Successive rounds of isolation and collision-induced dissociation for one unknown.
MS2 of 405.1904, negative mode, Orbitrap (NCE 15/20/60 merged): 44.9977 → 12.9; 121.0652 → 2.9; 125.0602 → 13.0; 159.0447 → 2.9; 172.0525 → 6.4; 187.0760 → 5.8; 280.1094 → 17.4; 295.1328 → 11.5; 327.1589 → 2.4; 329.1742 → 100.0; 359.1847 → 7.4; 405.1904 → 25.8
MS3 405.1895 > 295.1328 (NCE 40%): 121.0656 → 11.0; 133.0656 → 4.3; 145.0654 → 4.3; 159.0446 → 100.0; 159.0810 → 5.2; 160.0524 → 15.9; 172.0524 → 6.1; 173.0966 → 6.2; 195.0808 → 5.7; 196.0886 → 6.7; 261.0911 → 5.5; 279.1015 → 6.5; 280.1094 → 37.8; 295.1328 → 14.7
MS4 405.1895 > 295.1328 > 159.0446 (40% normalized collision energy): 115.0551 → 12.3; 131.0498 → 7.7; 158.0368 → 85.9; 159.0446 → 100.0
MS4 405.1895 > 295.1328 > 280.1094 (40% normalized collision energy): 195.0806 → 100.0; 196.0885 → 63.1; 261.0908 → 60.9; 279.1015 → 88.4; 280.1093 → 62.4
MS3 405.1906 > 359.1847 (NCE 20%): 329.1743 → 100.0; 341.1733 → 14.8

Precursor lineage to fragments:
C22H29O7- -(C3H10O4)-> C19H19O3- -(C9H12O)-> C10H7O2-
C22H29O7- -(C3H10O4)-> C19H19O3- -(CH3)-> C18H16O3-
C22H29O7- -(CH2O2)-> C21H27O5-
Q: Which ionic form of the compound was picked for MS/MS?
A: [M+HCOO]-
Q: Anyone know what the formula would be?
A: C21H28O5
Q: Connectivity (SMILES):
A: CC12C=CC(=O)C=C1CCC1C2C(O)CC2(C)C1CCC2(O)C(=O)CO
Q: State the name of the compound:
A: prednisolone
